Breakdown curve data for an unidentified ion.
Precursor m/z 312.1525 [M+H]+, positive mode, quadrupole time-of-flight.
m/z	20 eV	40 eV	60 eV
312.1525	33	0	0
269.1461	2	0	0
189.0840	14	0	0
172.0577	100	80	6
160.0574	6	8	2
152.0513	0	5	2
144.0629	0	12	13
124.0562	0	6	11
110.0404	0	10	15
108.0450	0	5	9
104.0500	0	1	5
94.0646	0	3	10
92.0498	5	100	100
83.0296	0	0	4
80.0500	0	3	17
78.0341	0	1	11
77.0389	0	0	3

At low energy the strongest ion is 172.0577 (C8H8F2NO+), but at high energy 92.0498 (C6H6N+) outgrows it.
Q: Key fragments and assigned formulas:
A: 189.0840 C8H11F2N2O+, 172.0577 C8H8F2NO+, 144.0629 C7H8F2N+, 124.0562 C7H7FN+, 110.0404 C6H5FN+, 94.0646 C6H8N+, 92.0498 C6H6N+, 80.0500 C5H6N+
Q: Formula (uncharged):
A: C15H19F2N3O2
Q: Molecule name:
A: 1-{[2-(2,2-difluoroethoxy)pyridin-3-yl]methyl}-3-(4-methylpent-1-yn-3-yl)urea
Q: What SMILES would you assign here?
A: C#CC(NC(=O)NCc1cccnc1OCC(F)F)C(C)C
